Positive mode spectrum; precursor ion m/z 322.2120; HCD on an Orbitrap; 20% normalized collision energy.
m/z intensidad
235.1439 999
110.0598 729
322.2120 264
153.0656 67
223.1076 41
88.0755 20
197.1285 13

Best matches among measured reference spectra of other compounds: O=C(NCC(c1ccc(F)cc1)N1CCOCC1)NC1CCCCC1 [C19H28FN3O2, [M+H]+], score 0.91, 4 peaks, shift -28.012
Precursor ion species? [M+H]+
Which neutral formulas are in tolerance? C17H27N3O3 (-1.6 ppm), C10H24FN9O2 (+3.2 ppm), C17H30ClF2N (+3.9 ppm); 7 CHNOPSFCl formulas within 5 ppm
Assigned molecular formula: C17H27N3O3
Major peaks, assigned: 235.1439 C13H19N2O2+; 223.1076 C11H15N2O3+; 153.0656 C7H9N2O2+; 110.0598 C6H8NO+
Molecular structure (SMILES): O=C(NCC(c1ccco1)N1CCOCC1)NC1CCCCC1
